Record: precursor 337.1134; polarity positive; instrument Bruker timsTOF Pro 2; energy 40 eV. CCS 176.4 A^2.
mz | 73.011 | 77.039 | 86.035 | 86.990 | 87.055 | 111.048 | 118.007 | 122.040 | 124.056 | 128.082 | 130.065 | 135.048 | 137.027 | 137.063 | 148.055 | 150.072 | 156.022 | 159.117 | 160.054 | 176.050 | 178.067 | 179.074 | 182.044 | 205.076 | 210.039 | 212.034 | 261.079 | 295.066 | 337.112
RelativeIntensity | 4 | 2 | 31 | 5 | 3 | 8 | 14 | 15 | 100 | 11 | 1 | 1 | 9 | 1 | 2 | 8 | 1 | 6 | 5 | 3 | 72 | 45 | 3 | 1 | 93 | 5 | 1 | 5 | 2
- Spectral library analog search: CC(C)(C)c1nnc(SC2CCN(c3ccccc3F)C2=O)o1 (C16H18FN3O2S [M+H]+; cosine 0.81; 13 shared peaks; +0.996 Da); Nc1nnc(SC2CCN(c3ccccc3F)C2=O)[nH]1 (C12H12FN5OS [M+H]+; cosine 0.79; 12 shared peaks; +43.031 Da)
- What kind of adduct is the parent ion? [M+H]+
- Formula: C15H17FN4O2S
- Annotate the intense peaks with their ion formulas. 210.039 C10H9FNOS+, 178.067 C10H9FNO+, 124.056 C7H7FN+, 122.040 C7H5FN+, 86.035 C2H4N3O+
- Structure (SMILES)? CCCn1c(O)nnc1SC1CCN(c2ccccc2F)C1=O
